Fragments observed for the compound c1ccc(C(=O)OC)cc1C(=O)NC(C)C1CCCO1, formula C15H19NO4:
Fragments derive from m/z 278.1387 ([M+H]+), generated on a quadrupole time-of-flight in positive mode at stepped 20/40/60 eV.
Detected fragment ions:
short, 0-5%:
79.0544 [C6H7+], 92.0260 [C6H4O+], 98.0967 [C6H12N+], 105.0338 [C7H5O+], 107.0494 [C7H7O+]
medium, 5-30%:
75.0231 [C6H3+], 77.0387 [C6H5+], 81.0701 [C6H9+], 99.0806 [C6H11O+], 103.0182 [C7H3O+], 119.0133 [C7H3O2+], 120.0209 [C7H4O2+], 180.0661 [C9H10NO3+]
tall, 30-100%:
135.0447 [C8H7O2+], 163.0396 [C9H7O3+], 278.1392 [C15H20NO4+]
